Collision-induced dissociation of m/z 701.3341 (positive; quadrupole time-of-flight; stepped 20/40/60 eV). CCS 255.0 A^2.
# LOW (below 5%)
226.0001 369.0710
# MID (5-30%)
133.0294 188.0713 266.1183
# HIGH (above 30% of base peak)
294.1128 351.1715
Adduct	[2M+H]+
Formula	C21H22N2O3
Rdbe	12
Smiles	Cc1ccc2c(c1)N(C(=O)c1cccc(C(=O)NC3CC3)c1)CC(C)O2
